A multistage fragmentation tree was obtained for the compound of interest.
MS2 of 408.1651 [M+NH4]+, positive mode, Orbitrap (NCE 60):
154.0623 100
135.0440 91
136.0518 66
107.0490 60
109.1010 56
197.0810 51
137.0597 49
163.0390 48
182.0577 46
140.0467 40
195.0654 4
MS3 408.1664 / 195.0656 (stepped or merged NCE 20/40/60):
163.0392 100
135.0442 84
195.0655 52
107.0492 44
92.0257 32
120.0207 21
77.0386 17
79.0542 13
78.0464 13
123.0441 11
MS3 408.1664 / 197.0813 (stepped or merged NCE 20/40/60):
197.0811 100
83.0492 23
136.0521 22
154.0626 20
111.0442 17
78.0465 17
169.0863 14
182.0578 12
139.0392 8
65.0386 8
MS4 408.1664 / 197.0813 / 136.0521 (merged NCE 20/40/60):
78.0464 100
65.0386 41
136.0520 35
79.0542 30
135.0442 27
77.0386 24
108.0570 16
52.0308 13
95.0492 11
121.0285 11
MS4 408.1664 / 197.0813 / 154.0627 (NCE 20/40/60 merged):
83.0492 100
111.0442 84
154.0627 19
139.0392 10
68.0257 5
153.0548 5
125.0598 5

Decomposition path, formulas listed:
C20H26NO8+, minus C10H15NO4 gives C10H11O4+
C20H26NO8+, minus C10H13NO4 gives C10H13O4+, minus C2H5O2 gives C8H8O2+
C20H26NO8+, minus C10H13NO4 gives C10H13O4+, minus C2H3O gives C8H10O3+
Q: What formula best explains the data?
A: C20H22O8
Q: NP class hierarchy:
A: Shikimates and Phenylpropanoids > Lignans > Dibenzocyclooctadienes lignans
Q: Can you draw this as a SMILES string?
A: COC1=C(OC)C(=O)C(C2COc3c(cc(OC)c(OC)c3OC)C2)=CC1=O
Q: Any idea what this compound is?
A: Abruquinone b
